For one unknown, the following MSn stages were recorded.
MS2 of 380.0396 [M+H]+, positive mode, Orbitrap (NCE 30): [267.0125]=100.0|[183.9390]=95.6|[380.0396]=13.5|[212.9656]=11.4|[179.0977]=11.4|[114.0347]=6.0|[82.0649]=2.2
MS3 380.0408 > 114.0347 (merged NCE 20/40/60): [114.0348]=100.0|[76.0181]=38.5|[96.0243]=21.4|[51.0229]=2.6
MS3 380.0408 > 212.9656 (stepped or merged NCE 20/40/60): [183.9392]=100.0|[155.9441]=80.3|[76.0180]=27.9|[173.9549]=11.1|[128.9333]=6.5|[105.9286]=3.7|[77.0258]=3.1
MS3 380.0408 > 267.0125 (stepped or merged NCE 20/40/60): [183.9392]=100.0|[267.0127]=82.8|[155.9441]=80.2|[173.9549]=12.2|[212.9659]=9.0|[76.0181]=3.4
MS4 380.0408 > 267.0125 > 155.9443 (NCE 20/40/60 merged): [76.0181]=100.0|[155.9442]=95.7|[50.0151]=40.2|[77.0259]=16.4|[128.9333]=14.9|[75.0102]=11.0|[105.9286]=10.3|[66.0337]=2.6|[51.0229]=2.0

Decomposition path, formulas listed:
C16H16BrFN3O2+ -(C11H11BrN2O)-> C5H5FNO+
C16H16BrFN3O2+ -(C9H10FNO)-> C7H6BrN2O+
C16H16BrFN3O2+ -(C5H4FNO)-> C11H12BrN2O+ -(C6H9NO)-> C5H3BrN+
Molecular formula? C16H15BrFN3O2. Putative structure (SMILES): O=C(c1cncc(Br)c1)N1CCC(COc2ccc(F)cn2)C1.
